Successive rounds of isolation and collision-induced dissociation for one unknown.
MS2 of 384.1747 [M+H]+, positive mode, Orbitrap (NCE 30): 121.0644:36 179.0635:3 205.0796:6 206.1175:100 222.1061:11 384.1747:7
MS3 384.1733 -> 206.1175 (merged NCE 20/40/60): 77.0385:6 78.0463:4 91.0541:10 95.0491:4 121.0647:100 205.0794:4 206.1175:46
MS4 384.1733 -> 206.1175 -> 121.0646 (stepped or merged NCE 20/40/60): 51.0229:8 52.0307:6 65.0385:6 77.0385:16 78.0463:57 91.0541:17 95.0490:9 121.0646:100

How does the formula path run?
C21H26N3O2S+ -(C9H10N2S)-> C12H16NO2+ -(C4H7NO)-> C8H9O+
{"formula": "C21H25N3O2S", "smiles": "COc1ccc(CCC(=O)NCCn2nc(C)c(-c3cccs3)c2C)cc1"}
